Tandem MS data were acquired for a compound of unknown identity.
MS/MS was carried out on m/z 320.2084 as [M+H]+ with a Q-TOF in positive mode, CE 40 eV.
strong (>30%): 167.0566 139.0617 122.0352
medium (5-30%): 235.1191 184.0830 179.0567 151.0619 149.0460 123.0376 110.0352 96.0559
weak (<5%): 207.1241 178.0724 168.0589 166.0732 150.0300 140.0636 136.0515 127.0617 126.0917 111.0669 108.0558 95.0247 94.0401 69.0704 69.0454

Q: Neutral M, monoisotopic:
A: 319.2008
Q: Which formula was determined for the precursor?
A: C16H26N5O2+
Q: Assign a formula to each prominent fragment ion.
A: 167.0566 C6H7N4O2+, 149.0460 C6H5N4O+, 139.0617 C5H7N4O+, 122.0352 C5H4N3O+, 96.0559 C4H6N3+
Q: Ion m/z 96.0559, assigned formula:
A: C4H6N3+
Q: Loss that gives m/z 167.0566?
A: C10H19N
Q: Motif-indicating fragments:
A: 69.0704 = prenyl cation
Q: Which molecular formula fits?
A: C16H25N5O2
Q: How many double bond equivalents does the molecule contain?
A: 7
Q: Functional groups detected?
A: amide, urea, pyrazole, prenyl
Q: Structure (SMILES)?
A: CC(C)=CCNC(=O)Nc1cnn(CC(=O)NC2CCCC2)c1
